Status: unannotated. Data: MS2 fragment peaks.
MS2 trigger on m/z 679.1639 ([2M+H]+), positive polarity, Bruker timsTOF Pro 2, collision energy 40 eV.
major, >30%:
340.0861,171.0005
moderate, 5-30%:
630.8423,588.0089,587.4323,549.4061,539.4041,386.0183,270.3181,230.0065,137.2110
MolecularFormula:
C15H15ClFN3O3
Canonical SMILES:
Cc1cc(C(=O)N2CCCC3(C2)NC(=O)NC3=O)c(Cl)cc1F
